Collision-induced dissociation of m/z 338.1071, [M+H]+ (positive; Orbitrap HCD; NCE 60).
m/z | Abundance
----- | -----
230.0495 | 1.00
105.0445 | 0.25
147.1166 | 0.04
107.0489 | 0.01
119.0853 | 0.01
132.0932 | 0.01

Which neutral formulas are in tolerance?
C17H15N5OS (+0.3 ppm), C18H21Cl2NO (-0.6 ppm), C14H16FN5O2S (-3.1 ppm), C14H22ClFNO3P (-3.4 ppm), C14H13F6N3 (-4.6 ppm); 35 CHNOPSFCl formulas within 5 ppm
State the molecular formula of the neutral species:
C17H15N5OS
Key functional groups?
benzene ring; pyridine
Please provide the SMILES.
CCC(Oc1ccccc1)c1nn2c(-c3cccnc3)nnc2s1
Assigned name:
6-(1-phenoxypropyl)-3-(pyridin-3-yl)[1,2,4]triazolo[3,4-b][1,3,4]thiadiazole
